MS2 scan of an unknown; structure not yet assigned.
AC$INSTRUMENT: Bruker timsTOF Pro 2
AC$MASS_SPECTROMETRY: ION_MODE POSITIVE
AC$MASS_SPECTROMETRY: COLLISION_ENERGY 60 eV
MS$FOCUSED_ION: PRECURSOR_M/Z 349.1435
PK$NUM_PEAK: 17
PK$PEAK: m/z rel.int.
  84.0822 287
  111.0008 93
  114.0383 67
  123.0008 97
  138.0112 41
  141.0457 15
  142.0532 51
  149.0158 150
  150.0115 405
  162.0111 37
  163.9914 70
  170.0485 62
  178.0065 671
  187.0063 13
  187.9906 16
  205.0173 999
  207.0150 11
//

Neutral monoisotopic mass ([M+H]+): 349.1435 - 1.0073 = 348.1362 Da
Mass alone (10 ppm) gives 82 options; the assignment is C17H21ClN4O2, error +2.6 ppm, RDBE 9.
Proposed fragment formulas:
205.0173 C10H6ClN2O+, loss of C7H16N2O
162.0111 C9H5ClN+, loss of C8H17N3O2
142.0532 C9H6N2+, loss of C8H16ClN2O2
111.0008 C6H4Cl+, loss of C11H18N4O2
84.0822 C5H10N+, loss of C12H12ClN3O2; tetrahydropyridinium (piperidine type)
Verdict: 2-({1-[3-(2-chlorophenyl)-1H-pyrazole-4-carbonyl]piperidin-3-yl}amino)ethan-1-ol, formula C17H21ClN4O2, SMILES O=C(c1c[nH]nc1-c1ccccc1Cl)N1CCCC(NCCO)C1.
Isomers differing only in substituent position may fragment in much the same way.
